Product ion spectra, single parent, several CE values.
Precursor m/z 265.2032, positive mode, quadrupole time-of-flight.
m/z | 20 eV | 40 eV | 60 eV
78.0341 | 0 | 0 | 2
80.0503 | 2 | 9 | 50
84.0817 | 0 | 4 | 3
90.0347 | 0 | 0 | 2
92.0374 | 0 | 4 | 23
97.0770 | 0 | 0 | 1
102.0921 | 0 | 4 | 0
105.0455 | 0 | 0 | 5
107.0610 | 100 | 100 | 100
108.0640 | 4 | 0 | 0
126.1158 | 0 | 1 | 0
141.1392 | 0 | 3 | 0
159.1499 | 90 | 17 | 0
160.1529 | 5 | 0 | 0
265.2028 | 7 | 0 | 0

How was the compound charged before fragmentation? [M+H]+. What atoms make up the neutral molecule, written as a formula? C14H24N4O. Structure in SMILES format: CC(O)CN1CCN(Cc2ccc(N)nc2)CC1C.
